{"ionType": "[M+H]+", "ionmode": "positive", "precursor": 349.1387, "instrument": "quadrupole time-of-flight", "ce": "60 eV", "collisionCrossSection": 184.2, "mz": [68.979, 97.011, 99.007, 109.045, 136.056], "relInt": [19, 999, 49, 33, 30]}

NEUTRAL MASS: 348.1308
FORMULA: C18H21FN2O2S
FRAGMENTS: 136.056 C8H7FN+; 109.045 C7H6F+; 97.011 C5H5S+
GROUPS: amide; aniline nitrogen; benzene ring; thiophene; aryl fluoride
SMILES: O=C(CN(Cc1cccs1)c1ccc(F)cc1)NC1CCOCC1
